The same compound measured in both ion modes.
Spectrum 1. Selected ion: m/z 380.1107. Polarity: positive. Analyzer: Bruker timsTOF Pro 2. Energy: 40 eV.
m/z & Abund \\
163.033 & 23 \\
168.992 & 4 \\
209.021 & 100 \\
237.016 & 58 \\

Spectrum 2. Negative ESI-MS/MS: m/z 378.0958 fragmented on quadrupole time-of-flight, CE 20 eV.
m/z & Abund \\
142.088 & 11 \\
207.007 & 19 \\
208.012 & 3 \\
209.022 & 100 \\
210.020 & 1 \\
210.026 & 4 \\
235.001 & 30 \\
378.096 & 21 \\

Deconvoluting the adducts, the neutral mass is 379.1034 from 380.1107 as [M+H]+, 379.1031 from 378.0958 as [M-H]-.
{"formula": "C17H21N3O3S2", "fragments": "from the [M+H]+ precursor, 237.016 C10H9N2OS2+; 209.021 C9H9N2S2+; 163.033 C8H7N2S+", "smiles": "Cc1sc2ncnc(SCC(=O)OCC(=O)NC3CCCC3)c2c1C"}
